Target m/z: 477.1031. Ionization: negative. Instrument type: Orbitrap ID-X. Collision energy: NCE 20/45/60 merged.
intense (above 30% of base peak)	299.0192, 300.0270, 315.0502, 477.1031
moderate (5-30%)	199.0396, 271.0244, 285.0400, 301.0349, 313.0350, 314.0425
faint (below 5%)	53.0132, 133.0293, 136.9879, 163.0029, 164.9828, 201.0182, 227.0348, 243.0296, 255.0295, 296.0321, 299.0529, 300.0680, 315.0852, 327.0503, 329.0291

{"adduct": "[M-H]-", "formula": "C22H22O12", "fragments": "315.0502 C16H11O7-, 314.0425 C16H10O7-, 313.0350 C16H9O7-, 301.0349 C15H9O7-, 300.0270 C15H8O7-, 299.0192 C15H7O7-, 285.0400 C15H9O6-, 271.0244 C14H7O6-", "np_class": "Shikimates and Phenylpropanoids / Flavonoids / Flavones", "name": "Nepitrin", "smiles": "COc1c(OC2OC(CO)C(O)C(O)C2O)cc2oc(-c3ccc(O)c(O)c3)cc(=O)c2c1O"}
